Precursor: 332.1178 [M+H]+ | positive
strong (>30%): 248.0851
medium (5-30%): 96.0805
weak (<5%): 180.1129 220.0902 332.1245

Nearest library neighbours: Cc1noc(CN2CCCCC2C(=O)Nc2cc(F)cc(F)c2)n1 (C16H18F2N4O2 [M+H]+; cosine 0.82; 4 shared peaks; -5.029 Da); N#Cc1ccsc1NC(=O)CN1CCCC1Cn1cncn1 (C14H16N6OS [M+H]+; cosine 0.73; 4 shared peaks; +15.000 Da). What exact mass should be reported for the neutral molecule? 331.1103. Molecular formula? C15H17N5O2S. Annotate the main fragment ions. 248.0851 C12H14N3OS+; 96.0805 C6H10N+. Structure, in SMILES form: Cc1noc(C2CCCCN2Cc2nc(-c3cccs3)no2)n1. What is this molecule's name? 2-(3-METHYL-1,2,4-OXADIAZOL-5-YL)-1-{[3-(THIOPHEN-2-YL)-1,2,4-OXADIAZOL-5-YL]METHYL}PIPERIDINE. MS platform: Orbitrap ID-X. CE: 15% (normalized).
